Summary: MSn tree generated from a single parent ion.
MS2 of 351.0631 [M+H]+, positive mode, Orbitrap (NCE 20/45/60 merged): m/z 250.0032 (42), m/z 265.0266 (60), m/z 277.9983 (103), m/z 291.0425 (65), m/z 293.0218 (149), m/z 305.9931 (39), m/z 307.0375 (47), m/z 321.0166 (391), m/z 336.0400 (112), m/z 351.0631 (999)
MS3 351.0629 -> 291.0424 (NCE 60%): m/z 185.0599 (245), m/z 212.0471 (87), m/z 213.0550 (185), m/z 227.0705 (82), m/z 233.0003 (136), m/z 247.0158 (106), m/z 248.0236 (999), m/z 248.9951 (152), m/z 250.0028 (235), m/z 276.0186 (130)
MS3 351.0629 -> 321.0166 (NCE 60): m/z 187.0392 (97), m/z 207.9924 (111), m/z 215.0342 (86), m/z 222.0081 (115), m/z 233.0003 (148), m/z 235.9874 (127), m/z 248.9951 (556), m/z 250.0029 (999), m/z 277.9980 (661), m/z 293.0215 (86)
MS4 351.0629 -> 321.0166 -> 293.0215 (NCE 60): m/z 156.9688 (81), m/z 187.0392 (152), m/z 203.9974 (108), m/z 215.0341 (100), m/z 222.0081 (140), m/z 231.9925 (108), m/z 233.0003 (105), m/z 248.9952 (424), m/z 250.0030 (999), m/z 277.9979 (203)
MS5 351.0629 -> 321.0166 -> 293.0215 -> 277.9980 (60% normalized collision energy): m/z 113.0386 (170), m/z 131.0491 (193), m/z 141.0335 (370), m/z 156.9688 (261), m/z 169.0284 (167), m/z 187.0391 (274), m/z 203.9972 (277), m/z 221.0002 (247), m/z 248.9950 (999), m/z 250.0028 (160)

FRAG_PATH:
C17H16ClO6+ -(C2H4O2)-> C15H12ClO4+
C17H16ClO6+ -(C2H6)-> C15H10ClO6+ -(CO)-> C14H10ClO5+ -(CH3)-> C13H7ClO5+
{"formula": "C17H15ClO6", "class": "Organoheterocyclic compounds / Benzofurans", "np_class": "Polyketides > Aromatic polyketides", "name": "Dehydrogriseofulvin", "smiles": "COC1=CC(=O)C=C(C)C12Oc1c(Cl)c(OC)cc(OC)c1C2=O"}
